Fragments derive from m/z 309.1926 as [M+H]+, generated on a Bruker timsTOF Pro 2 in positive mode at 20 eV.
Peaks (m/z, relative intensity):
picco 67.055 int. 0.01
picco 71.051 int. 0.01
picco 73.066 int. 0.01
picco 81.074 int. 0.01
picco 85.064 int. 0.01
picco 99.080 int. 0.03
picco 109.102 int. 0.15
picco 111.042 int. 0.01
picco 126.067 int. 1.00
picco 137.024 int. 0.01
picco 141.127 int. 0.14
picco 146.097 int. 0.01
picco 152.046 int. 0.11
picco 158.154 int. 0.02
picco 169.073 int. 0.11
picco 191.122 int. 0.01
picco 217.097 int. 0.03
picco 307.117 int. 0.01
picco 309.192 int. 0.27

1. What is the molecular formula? C15H24N4O3
2. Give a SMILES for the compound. n1cnc(NC(=O)NC2CC(OC)C2(CC)CC)c(OC)c1
